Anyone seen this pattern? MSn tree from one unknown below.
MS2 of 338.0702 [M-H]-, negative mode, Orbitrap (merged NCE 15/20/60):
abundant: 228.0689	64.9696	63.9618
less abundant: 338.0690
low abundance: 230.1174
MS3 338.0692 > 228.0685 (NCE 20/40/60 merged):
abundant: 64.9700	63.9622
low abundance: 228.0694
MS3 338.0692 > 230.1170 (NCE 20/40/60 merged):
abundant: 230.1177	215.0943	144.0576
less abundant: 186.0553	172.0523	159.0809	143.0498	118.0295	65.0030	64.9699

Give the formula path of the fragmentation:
C15H16NO6S- -(C5H2O3)-> C10H14NO3S-
formula	C15H17NO6S
smiles	CCN(Cc1ccc(OC)cc1)S(=O)(=O)c1cc(C(=O)O)co1
